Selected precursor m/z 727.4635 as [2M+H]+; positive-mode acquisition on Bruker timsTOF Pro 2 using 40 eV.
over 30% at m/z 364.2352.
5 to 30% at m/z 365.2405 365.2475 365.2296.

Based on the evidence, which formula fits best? C18H29N5O3. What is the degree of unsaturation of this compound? 7.
